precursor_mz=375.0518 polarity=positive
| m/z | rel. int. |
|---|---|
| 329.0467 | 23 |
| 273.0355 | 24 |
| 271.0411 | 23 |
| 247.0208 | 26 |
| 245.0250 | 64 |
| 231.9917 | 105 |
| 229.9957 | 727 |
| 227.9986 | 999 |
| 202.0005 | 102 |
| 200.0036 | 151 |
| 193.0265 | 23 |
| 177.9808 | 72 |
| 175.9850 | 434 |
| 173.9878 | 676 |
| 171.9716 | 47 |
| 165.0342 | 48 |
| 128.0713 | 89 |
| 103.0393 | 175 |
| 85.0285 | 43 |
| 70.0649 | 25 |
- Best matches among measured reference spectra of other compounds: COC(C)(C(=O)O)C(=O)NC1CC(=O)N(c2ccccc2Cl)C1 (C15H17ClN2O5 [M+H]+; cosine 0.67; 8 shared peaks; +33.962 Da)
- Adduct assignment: [M+H]+
- Neutral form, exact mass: 374.0436
- Top-ranked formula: C15H16Cl2N2O5
- Peak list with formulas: 245.0250 C10H11Cl2N2O+; 227.9986 C10H8Cl2NO+; 200.0036 C9H8Cl2N+; 173.9878 C7H6Cl2N+; 171.9716 C7H4Cl2N+; 128.0713 C6H10NO2+; 103.0393 C4H7O3+; 85.0285 C4H5O2+
- What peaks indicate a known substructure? 70.0649 = pyrrolinium (proline/pyrrolidine immonium)
- Output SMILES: C(=O)(O)C(C)(OC)C(=O)NC1CCN(c2ccc(Cl)c(Cl)c2)C1=O
- MS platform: Bruker timsTOF Pro 2
- CE: 40 eV
- Collision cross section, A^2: 188.2
